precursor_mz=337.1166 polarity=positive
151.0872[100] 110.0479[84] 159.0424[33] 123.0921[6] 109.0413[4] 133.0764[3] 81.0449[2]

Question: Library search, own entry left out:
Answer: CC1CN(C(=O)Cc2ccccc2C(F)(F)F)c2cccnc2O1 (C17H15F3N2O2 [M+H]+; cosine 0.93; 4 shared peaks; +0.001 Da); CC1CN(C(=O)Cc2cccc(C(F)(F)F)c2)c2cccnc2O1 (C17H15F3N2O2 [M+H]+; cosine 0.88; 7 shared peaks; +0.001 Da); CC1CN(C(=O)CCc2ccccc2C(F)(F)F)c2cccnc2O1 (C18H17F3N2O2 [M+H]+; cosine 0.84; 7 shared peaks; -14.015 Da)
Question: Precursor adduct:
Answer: [M+H]+
Question: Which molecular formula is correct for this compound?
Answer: C17H15F3N2O2
Question: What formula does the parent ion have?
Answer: C17H16F3N2O2+
Question: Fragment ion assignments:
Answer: 159.0424 C8H6F3+; 123.0921 C7H11N2+; 110.0479 C5H6N2O+
Question: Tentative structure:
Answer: CC1CN(C(=O)Cc2ccc(C(F)(F)F)cc2)c2cccnc2O1
Question: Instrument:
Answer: Bruker timsTOF Pro 2
Question: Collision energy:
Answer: 40 eV
Question: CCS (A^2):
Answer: 173.1
